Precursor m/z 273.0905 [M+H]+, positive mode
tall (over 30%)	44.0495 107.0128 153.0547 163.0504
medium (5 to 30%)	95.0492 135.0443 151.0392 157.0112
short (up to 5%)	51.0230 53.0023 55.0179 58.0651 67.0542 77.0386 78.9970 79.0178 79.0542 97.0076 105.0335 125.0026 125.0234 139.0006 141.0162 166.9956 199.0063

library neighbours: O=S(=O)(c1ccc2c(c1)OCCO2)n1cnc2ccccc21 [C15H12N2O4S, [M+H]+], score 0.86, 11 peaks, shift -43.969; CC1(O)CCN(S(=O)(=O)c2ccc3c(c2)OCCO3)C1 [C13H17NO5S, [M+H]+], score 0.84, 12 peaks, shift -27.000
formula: C11H16N2O4S
fragments: 135.0443 C8H7O2+, 107.0128 C6H3O2+, 44.0495 C2H6N+
groups: primary amine, sulfonamide, benzene ring
smiles: CN(CCN)S(=O)(=O)c1ccc2c(c1)OCCO2
instrument: Orbitrap ID-X
collision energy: NCE 60%
